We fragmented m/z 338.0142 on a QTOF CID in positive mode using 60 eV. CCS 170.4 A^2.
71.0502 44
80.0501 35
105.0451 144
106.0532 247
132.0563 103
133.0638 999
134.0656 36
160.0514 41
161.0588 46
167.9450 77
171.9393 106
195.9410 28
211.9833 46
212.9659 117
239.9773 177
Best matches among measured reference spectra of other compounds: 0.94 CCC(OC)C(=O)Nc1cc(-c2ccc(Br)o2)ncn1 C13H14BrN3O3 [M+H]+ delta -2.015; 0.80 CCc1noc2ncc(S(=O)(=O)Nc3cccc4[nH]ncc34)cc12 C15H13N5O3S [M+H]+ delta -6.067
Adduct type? [M+H]+
Give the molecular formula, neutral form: C13H12BrN3O3
Formula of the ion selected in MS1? C13H13BrN3O3+
Top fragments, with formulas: 239.9773 C8H7BrN3O+; 211.9833 C7H7BrN3+; 132.0563 C7H6N3+
What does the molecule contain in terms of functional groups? amide, furan, pyrimidine, aryl bromide
Identified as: (2R)-N-[6-(5-bromofuran-2-yl)pyrimidin-4-yl]oxolane-2-carboxamide
What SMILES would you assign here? o1c(Br)ccc1-c1cc(NC(=O)C2CCCO2)ncn1
